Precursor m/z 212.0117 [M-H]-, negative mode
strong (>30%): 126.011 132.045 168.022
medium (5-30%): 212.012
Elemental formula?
C9H8ClNO3
Precursor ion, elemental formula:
C9H7ClNO3-
functional_groups:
carboxylic acid; amide; benzene ring; aryl chloride
Enter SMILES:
OC(=O)c1ccc(NC(C)=O)cc1Cl
Instrument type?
Orbitrap ID-X
Collision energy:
NCE 30
